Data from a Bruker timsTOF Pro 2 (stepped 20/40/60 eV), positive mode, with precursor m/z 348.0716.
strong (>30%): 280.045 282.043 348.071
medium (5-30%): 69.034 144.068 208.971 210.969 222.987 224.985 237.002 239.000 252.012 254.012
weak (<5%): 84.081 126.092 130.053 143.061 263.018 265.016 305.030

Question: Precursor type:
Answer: [M+H]+
Question: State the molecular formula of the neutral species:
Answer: C16H18BrN3O
Question: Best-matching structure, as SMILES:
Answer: N#Cc1cc(Br)ccc1N1CCCN(C(=O)C2CC2)CC1
Question: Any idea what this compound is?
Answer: 5-bromo-2-(4-cyclopropanecarbonyl-1,4-diazepan-1-yl)benzonitrile
